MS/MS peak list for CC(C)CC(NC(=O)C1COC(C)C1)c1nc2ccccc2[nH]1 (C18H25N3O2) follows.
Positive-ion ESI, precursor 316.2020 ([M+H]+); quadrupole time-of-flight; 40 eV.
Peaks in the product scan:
187.124 999
131.061 615
132.068 314
145.076 288
119.061 84
172.099 43
83.050 26
86.097 22
